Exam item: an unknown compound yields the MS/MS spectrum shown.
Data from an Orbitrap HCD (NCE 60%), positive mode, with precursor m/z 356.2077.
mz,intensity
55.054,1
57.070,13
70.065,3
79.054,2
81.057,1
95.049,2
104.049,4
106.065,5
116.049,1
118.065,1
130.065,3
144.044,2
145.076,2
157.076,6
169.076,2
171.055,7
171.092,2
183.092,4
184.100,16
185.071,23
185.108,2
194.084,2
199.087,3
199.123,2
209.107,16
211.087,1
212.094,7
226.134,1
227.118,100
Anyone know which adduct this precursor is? [M+H]+. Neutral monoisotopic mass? 355.2008. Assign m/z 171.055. C10H7N2O+. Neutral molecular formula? C19H25N5O2. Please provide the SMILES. CC(C)(C)c1nn(-c2ccccc2)cc1C(=O)NC1CCN(C(N)=O)C1.
